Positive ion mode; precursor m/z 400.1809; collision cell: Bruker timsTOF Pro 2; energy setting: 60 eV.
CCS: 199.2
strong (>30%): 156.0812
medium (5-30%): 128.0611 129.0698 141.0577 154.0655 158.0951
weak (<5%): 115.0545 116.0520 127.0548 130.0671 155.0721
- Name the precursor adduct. [M+H]+
- Best-fit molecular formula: C20H25N5O2S
- Please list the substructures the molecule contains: tertiary amine, sulfonamide, benzene ring, pyridine, piperazine, imidazole
- SMILES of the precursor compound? Cc1ccc2cc(CN3CCN(S(=O)(=O)c4cn(C)c(C)n4)CC3)ccc2n1
